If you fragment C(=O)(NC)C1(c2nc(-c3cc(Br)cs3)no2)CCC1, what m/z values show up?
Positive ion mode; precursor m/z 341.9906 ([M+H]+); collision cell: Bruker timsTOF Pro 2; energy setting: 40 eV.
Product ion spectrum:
strong (>30%): 112.0762
medium (5-30%): 84.0816 175.0327
weak (<5%): 81.0342 91.0539
Collision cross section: 171.7
